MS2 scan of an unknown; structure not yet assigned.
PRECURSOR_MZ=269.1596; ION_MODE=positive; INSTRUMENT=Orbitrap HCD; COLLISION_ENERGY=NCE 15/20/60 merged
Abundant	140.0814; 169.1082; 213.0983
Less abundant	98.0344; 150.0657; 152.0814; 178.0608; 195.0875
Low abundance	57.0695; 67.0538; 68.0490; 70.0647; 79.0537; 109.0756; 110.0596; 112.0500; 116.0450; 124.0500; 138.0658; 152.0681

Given [M+H]+, one obtains M = 269.1596 - 1.0073 = 268.1523 Da.
Considering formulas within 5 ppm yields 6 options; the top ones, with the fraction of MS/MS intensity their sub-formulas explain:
C7H21ClN8O -1.3 ppm, 11%
C10H22F2N4S -3.7 ppm, 2%
C12H20N4O3 -4.5 ppm, 60%
Fragment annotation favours C12H20N4O3, with a -4.5 ppm error and RDBE of 5.
Interpretation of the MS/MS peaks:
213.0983 C8H13N4O3+, loss of butene (C4H8)
195.0875 C8H11N4O2+, loss of C4H10O
178.0608 C8H8N3O2+, loss of C4H13NO
169.1082 C7H13N4O+, loss of C5H8O2 (Boc group as isobutene + CO2)
152.0814 C7H10N3O+, loss of C5H11NO2
150.0657 C7H8N3O+, loss of C5H13NO2
140.0814 C6H10N3O+, loss of C6H11NO2
98.0344 C3H4N3O+, loss of C9H17NO2
Substructures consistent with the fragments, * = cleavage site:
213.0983 *OC(=O)N1CCCC(c2n[nH]c(=O)[nH]2)C1
195.0875 *C(=O)N1CCCC(c2n[nH]c(=O)[nH]2)C1
169.1082 *N1CCCC(c2n[nH]c(=O)[nH]2)C1
152.0814 *CCCC(C*)c1n[nH]c(=O)[nH]1
Confirmed: CC(C)(C)OC(=O)N1CCCC(c2n[nH]c(=O)[nH]2)C1 (C12H20N4O3).
Isomers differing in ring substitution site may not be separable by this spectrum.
